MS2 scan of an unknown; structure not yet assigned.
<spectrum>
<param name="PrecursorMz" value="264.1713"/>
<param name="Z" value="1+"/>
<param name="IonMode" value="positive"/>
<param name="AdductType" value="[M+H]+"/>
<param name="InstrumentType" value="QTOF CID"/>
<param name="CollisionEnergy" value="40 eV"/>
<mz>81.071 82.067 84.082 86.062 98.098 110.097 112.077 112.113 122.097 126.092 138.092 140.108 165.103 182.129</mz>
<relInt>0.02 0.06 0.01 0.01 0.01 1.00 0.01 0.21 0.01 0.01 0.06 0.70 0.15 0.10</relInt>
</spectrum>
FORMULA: C14H21N3O2
SMILES: C1CC(c2nc(C3CN4CCCCC4CO3)no2)C1
